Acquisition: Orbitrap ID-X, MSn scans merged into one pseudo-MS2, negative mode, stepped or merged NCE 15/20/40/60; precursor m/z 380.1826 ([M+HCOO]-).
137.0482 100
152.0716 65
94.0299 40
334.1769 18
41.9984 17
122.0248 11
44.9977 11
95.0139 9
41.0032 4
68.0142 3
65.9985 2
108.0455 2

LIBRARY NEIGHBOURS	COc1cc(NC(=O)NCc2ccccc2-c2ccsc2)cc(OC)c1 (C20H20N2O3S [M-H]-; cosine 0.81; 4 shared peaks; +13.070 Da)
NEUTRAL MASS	335.1845
FORMULA	C17H25N3O4
FRAGMENTS	334.1769 C17H24N3O4-, 152.0716 C8H10NO2-, 137.0482 C7H7NO2-, 94.0299 C5H4NO-, 41.9984 CNO-
SMILES	C1C(NC(=O)Nc2cc(OC)cc(OC)c2)CN1C1CCOCC1
